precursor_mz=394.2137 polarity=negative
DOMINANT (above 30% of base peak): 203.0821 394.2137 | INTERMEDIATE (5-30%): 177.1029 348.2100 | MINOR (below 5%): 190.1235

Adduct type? [M-H]-. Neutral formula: C23H29N3O3. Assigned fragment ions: 203.0821 C11H11N2O2-; 190.1235 C12H16NO-; 177.1029 C10H13N2O-. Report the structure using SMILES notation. C1CC(O)CCN1C(C(=O)NC(C)C(=O)NCc1ccccc1)c1ccccc1. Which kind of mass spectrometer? Orbitrap ID-X. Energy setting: NCE 20.
